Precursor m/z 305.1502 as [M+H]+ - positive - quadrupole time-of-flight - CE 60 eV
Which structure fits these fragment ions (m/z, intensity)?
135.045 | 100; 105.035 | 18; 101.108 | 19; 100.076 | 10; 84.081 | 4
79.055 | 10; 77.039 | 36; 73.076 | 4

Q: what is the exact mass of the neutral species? 304.1423
Deduce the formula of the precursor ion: C16H21N2O4+
Q: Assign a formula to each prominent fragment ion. 135.045 C8H7O2+, 105.035 C7H5O+, 101.108 C5H13N2+, 100.076 C5H10NO+, 77.039 C6H5+
Formula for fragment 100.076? C5H10NO+
Identify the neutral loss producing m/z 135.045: C8H14N2O2
Characteristic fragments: 135.045 = methylenedioxybenzyl or methoxybenzoyl, 77.039 = phenyl
Q: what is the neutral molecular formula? C16H20N2O4
How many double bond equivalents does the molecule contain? 8
Annotated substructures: amide; benzene ring
Report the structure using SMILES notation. CC(=O)N1CCCN(C(=O)Cc2ccc3c(c2)OCO3)CC1
What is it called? 1-(4-acetyl-1,4-diazepan-1-yl)-2-(1,3-dioxaindan-5-yl)ethan-1-one
